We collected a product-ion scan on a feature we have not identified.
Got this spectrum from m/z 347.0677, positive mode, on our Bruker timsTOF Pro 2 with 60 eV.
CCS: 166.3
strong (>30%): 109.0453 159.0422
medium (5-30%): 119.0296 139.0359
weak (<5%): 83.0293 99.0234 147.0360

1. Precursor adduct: [M+H]+
2. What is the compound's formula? C14H13F3N2O3S
3. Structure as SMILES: O=S(=O)(Cc1ccc(C(F)(F)F)cc1)Cc1noc(C2CC2)n1
